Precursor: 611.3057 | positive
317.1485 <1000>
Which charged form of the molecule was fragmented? [2M+Na]+
Monoisotopic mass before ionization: 294.1580
Formula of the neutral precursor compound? C15H22N2O4
State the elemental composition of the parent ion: C30H44N4NaO8+
Instrument: Bruker timsTOF Pro 2
Which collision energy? stepped 20/40/60 eV
Collision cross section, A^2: 251.6
